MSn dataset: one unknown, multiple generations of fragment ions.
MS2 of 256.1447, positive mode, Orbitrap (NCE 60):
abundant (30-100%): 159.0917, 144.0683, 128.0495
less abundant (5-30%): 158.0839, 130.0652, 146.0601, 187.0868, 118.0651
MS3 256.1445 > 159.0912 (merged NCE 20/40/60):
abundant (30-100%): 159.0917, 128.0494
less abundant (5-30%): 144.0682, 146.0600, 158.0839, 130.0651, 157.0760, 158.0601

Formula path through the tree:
C15H18N3O+ -(C5H7NO)-> C10H11N2+
So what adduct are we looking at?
[M+H]+
Which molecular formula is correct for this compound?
C15H17N3O
Inferred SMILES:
c1(NC)cc(C(=O)N2CCCC2)c2ccccc2n1
